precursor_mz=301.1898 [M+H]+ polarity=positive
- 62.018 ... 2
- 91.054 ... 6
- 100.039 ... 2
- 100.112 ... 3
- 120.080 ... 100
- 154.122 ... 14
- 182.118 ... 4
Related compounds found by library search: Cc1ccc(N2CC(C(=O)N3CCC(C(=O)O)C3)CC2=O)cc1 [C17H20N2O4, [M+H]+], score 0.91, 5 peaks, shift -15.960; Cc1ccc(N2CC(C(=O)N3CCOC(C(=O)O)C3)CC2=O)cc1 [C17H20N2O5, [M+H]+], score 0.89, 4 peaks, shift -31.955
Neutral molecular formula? C18H24N2O2
Main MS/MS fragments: 182.118 C10H16NO2+, 154.122 C9H16NO+, 120.080 C8H10N+, 100.112 C6H14N+, 91.054 C7H7+
Which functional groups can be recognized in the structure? amide, lactam, benzene ring
State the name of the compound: 4-(azepan-1-ylcarbonyl)-1-(2-methylphenyl)pyrrolidin-2-one
Q: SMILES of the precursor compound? Cc1ccccc1N1CC(C(=O)N2CCCCCC2)CC1=O
Which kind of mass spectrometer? Orbitrap ID-X
Energy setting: 60% (normalized)
